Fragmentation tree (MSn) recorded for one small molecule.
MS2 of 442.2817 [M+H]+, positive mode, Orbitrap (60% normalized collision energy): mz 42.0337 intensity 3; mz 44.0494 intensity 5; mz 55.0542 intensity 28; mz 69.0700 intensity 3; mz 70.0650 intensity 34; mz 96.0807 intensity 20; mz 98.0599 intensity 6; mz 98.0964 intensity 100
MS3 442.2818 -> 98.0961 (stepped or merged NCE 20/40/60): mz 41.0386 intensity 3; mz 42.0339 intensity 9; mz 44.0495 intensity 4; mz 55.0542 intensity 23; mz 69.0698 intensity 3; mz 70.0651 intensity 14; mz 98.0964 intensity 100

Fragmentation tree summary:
C24H36N5O3+ -(C18H24N4O3)-> C6H12N+
FORMULA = C24H35N5O3
SMILES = c12ccccc1c(=O)[nH]c(CN1CCOC(C(=O)N(CC(C)C)C3CCN(C)CC3)C1)n2
